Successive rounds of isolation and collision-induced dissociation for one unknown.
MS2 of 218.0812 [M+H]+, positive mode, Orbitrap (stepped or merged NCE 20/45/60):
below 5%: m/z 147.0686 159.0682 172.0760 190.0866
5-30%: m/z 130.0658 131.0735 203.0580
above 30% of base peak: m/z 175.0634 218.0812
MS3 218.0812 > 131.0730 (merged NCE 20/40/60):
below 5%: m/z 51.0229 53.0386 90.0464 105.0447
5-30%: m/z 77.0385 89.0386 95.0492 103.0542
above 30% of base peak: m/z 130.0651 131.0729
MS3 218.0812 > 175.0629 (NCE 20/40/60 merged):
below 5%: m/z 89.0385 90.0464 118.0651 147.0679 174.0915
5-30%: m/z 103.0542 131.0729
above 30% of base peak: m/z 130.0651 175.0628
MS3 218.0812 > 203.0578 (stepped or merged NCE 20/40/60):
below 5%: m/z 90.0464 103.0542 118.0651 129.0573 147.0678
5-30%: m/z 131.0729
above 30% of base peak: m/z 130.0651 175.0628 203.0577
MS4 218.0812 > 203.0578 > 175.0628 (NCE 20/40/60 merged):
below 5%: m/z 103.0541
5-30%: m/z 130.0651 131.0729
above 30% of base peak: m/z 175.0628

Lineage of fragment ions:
C12H12NO3+ -(C3H3O3)-> C9H9N+
C12H12NO3+ -(C2H3O)-> C10H9NO2+
C12H12NO3+ -(CH3)-> C11H9NO3+ -(CO)-> C10H9NO2+
Give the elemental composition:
C12H11NO3
Structure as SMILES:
COc1ccc2nc(C)cc(C(=O)O)c2c1
